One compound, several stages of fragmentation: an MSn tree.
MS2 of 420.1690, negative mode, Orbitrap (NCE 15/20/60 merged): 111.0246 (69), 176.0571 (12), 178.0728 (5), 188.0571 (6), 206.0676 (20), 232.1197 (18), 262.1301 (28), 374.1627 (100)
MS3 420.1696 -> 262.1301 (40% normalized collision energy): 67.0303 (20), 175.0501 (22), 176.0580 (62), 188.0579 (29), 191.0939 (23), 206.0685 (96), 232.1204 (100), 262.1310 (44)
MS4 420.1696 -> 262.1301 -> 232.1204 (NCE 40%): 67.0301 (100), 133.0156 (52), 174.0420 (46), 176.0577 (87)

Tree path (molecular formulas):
C19H23FN5O5- -(C7H7FO3)-> C12H16N5O2- -(CH2O)-> C11H14N5O-
- Adduct: [M+HCOO]-
- What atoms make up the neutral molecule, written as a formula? C18H22FN5O3
- Proposed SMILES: CC(C)(C)n1ncc2c(=O)[nH]c(NCC(O)COc3ccc(F)cc3)nc21
